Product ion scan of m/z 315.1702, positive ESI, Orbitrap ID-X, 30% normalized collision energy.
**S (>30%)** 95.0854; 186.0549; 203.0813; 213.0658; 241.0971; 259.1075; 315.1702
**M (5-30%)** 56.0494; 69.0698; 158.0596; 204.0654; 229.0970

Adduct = [M+H]+
Neutral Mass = 314.1630
Formula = C18H22N2O3
Rdbe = 9
Smiles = Cn1c(=O)cc(C(=O)NC2CCOC(C)(C)C2)c2ccccc21
